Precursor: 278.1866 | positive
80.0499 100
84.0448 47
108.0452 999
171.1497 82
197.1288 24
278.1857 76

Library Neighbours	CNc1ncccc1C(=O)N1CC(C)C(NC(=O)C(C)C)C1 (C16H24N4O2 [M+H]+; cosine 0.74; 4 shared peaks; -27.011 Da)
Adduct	[M+H]+
Candidate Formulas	C15H23N3O2 (+1.1 ppm), C13H28NO3P (-4.9 ppm), C14H28ClNO2 (-5.5 ppm), C8H20FN9O (+6.6 ppm), C13H22F3N3 (+9.9 ppm); 8 CHNOPSFCl formulas within 10 ppm
Formula	C15H23N3O2
Fragments	171.1497 C9H19N2O+, 108.0452 C6H6NO+, 80.0499 C5H6N+
Name	N-[(2S,3R)-2-tert-butyl-6-oxopiperidin-3-yl]-3-methyl-1H-pyrrole-2-carboxamide
Smiles	Cc1cc[nH]c1C(=O)NC1CCC(=O)NC1C(C)(C)C
Instrument	Bruker timsTOF Pro 2
Collision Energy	stepped 20/40/60 eV
Ccs	169.6
